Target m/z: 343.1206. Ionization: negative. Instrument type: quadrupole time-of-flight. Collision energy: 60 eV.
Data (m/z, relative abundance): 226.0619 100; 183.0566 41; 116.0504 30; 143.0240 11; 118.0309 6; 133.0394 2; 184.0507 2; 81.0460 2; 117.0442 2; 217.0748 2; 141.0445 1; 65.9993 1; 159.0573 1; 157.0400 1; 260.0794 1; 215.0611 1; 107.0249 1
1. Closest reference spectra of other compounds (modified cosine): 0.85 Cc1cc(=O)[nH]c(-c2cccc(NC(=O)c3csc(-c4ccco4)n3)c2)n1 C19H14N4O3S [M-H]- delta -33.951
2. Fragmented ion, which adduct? [M-H]-
3. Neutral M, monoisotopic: 344.1273
4. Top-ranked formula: C20H16N4O2
5. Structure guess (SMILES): C(#N)Cc1cccc(C(=O)Nc2ccc(-c3nc(C)cc(=O)[nH]3)cc2)c1
